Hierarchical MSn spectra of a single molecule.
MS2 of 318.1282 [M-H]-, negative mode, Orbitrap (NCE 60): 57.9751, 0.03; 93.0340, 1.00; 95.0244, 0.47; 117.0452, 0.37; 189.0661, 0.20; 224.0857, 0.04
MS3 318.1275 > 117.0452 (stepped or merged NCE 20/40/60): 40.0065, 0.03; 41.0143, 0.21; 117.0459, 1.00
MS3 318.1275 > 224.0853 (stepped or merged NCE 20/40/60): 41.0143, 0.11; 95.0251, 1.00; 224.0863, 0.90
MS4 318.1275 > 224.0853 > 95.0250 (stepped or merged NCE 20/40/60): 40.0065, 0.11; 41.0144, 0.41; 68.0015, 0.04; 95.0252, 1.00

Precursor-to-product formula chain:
C16H20N3O2S- -(C6H6O)-> C10H14N3OS-
1. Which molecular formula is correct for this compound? C16H21N3O2S
2. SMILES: CC(Oc1ccccc1)C(=O)Nc1nnc(CC(C)(C)C)s1
